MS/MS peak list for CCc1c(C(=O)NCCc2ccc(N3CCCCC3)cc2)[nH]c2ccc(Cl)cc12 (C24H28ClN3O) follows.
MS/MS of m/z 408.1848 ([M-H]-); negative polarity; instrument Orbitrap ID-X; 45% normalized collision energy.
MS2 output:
408.1835 44 C24H27ClN3O-
221.0480 386 C11H10ClN2O-
178.0425 999 C10H9ClN-
163.0189 69
41.9981 99 CNO-
